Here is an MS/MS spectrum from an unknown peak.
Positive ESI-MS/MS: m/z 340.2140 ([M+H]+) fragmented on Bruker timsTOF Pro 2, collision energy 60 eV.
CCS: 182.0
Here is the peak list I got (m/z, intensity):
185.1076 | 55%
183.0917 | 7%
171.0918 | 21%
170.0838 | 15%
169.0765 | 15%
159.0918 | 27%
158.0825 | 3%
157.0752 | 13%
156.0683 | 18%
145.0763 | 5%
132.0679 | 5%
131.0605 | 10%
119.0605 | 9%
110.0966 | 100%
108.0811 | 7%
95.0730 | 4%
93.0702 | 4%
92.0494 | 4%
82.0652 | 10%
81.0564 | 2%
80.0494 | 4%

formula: C19H25N5O
smiles: CC(C)c1noc(C(C)N2CCC(c3nc4ccccc4[nH]3)CC2)n1
